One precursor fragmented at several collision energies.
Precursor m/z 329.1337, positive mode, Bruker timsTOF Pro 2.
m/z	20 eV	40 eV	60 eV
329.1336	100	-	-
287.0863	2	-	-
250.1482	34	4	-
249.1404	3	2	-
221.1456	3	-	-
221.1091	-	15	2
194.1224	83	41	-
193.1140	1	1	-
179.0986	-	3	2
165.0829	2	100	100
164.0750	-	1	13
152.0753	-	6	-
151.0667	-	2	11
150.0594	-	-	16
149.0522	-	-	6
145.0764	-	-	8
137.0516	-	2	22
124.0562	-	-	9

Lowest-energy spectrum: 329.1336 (C15H22FN2O3S+) on top. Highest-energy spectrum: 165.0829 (C9H10FN2+) on top.
Question: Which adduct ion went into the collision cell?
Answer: [M+H]+
Question: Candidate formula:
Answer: C15H21FN2O3S
Question: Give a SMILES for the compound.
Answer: CCCN1CCN(C(=O)C(C)S(C)(=O)=O)c2cc(F)ccc21
